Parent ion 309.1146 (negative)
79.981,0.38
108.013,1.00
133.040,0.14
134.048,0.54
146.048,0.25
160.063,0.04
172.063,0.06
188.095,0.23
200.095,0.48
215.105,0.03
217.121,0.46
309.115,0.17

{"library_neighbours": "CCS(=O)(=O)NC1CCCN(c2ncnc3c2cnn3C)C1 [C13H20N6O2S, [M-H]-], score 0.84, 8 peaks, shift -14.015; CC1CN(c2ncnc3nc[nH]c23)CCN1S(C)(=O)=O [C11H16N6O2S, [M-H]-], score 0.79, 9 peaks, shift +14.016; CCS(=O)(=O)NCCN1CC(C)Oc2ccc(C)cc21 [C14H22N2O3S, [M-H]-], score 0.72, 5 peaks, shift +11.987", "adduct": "[M-H]-", "candidate_formulas": "C12H15F5N4 (+0.6 ppm), C16H19FO5 (+0.7 ppm), C13H24Cl2N2O2 (+1.3 ppm), C12H18N6O2S (+2.2 ppm), C17H15FN4O (-3.6 ppm); 20 CHNOPSFCl formulas within 5 ppm", "formula": "C12H18N6O2S", "fragments": "217.121 C10H13N6-; 200.095 C10H10N5-; 134.048 C5H4N5-; 108.013 C2H6NO2S-; 79.981 H2NO2S-", "smiles": "CCS(=O)(=O)NC1CCN(c2ncnc3nc[nH]c23)CC1", "instrument": "Orbitrap ID-X", "collision_energy": "NCE 45"}
